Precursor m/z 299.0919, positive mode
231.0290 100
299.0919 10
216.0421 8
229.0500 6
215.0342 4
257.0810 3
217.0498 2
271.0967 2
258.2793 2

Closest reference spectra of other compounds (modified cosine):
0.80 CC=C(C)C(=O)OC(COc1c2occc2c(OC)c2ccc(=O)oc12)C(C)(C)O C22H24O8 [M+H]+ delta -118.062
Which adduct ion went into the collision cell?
[M+H-H2O]+
Monoisotopic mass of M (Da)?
316.0947
Possible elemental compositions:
C8H18FN4O6P (+1.2 ppm), C11H22Cl2N2O4 (-1.5 ppm), C17H16O6 (+1.6 ppm), C10H19ClF2N4OS (+5.0 ppm); 31 CHNOPSFCl formulas within 5 ppm
Which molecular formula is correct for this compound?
C17H16O6
Can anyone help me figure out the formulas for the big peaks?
231.0290 C12H7O5+, 229.0500 C13H9O4+, 216.0421 C12H8O4+
Compound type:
Furanocoumarins
npclassifier:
Shikimates and Phenylpropanoids / Coumarins / Furocoumarins
Which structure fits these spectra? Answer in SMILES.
C=C(C)C(O)COc1c2ccoc2c(OC)c2oc(=O)ccc12
Q: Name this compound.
Apaensin
Instrument:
Orbitrap ID-X
CE:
NCE 20
